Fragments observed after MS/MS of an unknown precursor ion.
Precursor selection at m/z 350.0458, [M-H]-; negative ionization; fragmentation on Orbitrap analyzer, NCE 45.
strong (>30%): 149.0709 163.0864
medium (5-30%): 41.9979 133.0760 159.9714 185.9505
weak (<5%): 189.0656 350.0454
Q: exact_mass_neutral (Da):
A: 351.0541
Q: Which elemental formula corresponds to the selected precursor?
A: C16H14Cl2N3O2-
Q: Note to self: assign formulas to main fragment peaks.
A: 163.0864 C9H11N2O-; 159.9714 C6H4Cl2N-; 149.0709 C8H9N2O-
Q: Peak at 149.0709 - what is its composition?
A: C8H9N2O-
Q: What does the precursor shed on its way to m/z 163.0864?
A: C7H3Cl2NO
Q: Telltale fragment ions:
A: 41.9979 = cyanate
Q: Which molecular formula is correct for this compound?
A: C16H15Cl2N3O2
Q: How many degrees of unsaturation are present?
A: 10
Q: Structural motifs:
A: amide; benzene ring; pyrimidine; aryl chloride
Q: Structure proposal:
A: O=C(Cn1cnc2c(c1=O)CCCC2)Nc1ccc(Cl)c(Cl)c1
